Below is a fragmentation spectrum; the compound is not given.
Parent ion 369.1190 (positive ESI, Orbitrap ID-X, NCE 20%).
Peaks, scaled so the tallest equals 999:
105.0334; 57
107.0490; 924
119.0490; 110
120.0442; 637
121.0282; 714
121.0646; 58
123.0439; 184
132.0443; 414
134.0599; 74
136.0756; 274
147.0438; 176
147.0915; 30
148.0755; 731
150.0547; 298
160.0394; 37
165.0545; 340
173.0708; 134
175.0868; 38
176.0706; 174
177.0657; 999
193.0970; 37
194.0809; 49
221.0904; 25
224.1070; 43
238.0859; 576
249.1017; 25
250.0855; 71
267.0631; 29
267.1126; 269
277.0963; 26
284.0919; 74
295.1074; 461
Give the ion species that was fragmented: [M+H]+. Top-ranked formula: C18H16N4O5. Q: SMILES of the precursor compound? O=C(Cn1nnc2ccccc2c1=O)NC(Cc1ccc(O)cc1)C(=O)O.
